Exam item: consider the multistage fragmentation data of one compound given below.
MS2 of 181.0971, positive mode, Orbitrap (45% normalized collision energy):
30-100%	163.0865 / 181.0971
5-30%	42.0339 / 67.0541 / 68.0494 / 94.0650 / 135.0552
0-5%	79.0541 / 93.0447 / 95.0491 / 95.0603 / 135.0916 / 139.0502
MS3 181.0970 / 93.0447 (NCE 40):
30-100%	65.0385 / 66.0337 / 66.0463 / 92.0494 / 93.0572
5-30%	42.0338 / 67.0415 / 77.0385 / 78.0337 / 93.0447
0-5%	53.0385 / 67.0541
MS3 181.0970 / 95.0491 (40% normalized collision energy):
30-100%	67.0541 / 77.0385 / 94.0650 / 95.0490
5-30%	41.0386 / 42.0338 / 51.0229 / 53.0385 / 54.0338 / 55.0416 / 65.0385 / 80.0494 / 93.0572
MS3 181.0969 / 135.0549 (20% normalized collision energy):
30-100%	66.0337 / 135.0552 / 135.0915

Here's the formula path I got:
C9H13N2O2+, minus C4H8O2 gives C5H5N2+
C9H13N2O2+, minus C2H6O gives C7H7N2O+
What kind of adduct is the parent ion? [M+H]+. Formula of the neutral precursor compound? C9H12N2O2. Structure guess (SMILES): Cn1nc(C(=O)O)c2c1CCCC2. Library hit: 1-METHYL-4,5,6,7-TETRAHYDRO-1H-INDAZOLE-3-CARBOXYLIC ACID.
